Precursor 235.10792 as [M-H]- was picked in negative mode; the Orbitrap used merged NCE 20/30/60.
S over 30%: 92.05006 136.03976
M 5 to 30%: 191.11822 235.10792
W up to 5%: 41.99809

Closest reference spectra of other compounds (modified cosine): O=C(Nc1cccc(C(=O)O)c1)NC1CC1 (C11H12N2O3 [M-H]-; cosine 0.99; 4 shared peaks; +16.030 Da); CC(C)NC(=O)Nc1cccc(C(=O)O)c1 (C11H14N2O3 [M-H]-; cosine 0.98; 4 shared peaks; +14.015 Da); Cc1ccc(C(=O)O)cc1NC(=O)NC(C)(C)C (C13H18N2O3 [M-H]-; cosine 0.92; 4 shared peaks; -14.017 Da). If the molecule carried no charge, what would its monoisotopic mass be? 236.1161. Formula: C12H16N2O3. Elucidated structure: CC(C)(C)NC(=O)Nc1cccc(C(=O)O)c1.
